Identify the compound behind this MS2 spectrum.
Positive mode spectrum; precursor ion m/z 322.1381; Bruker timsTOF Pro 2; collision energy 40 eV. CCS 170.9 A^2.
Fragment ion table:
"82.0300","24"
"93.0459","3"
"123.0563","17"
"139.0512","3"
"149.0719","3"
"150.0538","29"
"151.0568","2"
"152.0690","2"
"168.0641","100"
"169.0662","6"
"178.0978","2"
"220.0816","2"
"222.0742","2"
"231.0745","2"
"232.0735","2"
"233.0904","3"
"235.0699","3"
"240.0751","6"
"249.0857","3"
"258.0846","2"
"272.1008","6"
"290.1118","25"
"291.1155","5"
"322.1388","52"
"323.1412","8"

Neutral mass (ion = [M+H]+): 322.1381 - 1.0073 = 321.1308 Da.
Accurate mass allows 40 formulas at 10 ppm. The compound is C13H18F3N3O3 (+2.5 ppm, 5 rings plus double bonds).
Candidate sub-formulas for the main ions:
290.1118 C12H15F3N3O2+, loss of methanol (CH4O)
272.1008 C12H13F3N3O+, loss of CH6O2
240.0751 C11H9F3N3+, loss of C2H10O3
168.0641 C6H9F3NO+, loss of C7H10N2O2
Assign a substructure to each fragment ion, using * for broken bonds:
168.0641 *N1CCC(O)(C(F)(F)F)CC1
Assigned: 1-[6-methoxy-2-(methoxymethyl)pyrimidin-4-yl]-4-(trifluoromethyl)piperidin-4-ol / C13H18F3N3O3 / COCc1nc(OC)cc(N2CCC(O)(C(F)(F)F)CC2)n1
